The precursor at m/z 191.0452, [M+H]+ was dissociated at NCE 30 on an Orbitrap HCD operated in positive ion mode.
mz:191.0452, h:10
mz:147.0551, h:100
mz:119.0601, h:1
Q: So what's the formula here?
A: C9H6N2O3
Q: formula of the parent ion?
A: C9H7N2O3+
Q: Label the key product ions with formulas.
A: 147.0551 C8H7N2O+
Q: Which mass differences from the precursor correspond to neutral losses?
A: CO2 (carbon dioxide) to 147.0551
Q: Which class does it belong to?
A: Organoheterocyclic compounds / Diazanaphthalenes
Q: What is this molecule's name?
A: 4-HYDROXY-1,6-NAPHTHYRIDINE-3-CARBOXYLIC ACID
Q: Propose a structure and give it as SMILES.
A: O=C(O)c1c[nH]c2ccncc2c1=O
